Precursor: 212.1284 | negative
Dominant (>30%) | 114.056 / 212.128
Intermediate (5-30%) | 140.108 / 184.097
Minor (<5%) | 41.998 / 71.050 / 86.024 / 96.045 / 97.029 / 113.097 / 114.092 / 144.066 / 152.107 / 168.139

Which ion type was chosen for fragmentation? [M-H]-
Possible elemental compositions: C11H19NO3 (-3.8 ppm)
From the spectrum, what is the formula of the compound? C11H19NO3
Neutral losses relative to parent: C2H4 (ethylene) to 184.097
What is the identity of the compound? 1-(2,3-dimethylbutanamido)cyclobutane-1-carboxylic acid
Best-matching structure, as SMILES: CC(C)C(C)C(=O)NC1(C(=O)O)CCC1
Instrument: Orbitrap ID-X
CE: stepped or merged NCE 20/30/60
